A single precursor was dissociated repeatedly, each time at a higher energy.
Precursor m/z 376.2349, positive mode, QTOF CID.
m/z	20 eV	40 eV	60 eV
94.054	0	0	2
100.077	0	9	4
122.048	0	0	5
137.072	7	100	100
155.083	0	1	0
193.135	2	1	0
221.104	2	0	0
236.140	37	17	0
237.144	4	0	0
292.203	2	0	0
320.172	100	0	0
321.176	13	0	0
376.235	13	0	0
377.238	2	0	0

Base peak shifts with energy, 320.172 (C15H22N5O3+) first, then 137.072 (C7H9N2O+) at the top of the ramp.
Adduct	[M+H]+
Formula	C19H29N5O3
Smiles	COC1CC(c2nnc(C)o2)N(C(=O)c2cc(C(C)C)n(C(C)(C)C)n2)C1
